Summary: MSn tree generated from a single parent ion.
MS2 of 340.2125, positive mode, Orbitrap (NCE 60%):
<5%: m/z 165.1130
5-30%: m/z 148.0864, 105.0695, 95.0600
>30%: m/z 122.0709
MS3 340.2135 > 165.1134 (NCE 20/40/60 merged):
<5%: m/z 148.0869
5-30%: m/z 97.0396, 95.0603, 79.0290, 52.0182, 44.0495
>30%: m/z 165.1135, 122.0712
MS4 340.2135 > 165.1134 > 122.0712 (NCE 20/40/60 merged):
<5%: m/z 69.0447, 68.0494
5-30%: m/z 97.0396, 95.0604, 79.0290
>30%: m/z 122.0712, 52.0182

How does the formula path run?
C19H26N5O+ -(C11H13NO)-> C8H13N4+ -(C2H5N)-> C6H8N3+
ADDUCT: [M+H]+
FORMULA: C19H25N5O
SMILES: Cc1ccccc1CC(C)NC(=O)N1CCN(c2cnccn2)CC1
